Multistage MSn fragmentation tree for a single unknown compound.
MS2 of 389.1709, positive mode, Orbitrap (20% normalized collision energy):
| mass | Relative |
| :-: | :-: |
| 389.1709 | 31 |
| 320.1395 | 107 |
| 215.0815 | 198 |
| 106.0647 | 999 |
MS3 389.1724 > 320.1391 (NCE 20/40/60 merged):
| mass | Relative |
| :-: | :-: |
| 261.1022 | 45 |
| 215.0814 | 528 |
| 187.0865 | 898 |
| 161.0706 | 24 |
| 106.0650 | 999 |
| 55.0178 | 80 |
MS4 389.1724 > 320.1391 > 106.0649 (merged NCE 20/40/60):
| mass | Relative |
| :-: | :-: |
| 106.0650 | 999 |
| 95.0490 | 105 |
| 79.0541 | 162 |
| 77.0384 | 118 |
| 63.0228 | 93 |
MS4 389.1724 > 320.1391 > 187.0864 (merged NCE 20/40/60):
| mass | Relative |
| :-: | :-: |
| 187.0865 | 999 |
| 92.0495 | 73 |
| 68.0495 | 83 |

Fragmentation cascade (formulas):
C21H21N6O2+ -(C2H3N3)-> C19H18N3O2+ -(C12H10N2O2)-> C7H8N+
C21H21N6O2+ -(C2H3N3)-> C19H18N3O2+ -(C8H7NO)-> C11H11N2O+
{"adduct": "[M+H]+", "formula": "C21H20N6O2", "smiles": "O=C(CCCc1nc(=O)c2ccccc2[nH]1)Nc1ccc(Cn2cncn2)cc1"}
